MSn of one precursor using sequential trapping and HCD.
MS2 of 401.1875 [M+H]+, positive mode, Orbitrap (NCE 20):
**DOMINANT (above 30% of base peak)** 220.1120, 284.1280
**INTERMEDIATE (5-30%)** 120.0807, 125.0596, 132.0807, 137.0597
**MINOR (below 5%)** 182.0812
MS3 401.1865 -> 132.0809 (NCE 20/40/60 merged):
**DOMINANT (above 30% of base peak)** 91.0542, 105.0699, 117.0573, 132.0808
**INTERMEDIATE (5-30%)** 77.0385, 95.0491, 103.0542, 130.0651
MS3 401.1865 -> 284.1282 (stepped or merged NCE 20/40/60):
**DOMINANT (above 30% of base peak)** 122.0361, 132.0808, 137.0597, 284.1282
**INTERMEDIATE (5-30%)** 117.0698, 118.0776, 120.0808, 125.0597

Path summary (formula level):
C25H25N2O3+ -(C16H15NO3)-> C9H10N+
C25H25N2O3+ -(C8H7N)-> C17H18NO3+
Formula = C25H24N2O3
Smiles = COc1ccccc1OCC(=O)NCC(c1ccccc1)c1c[nH]c2ccccc12
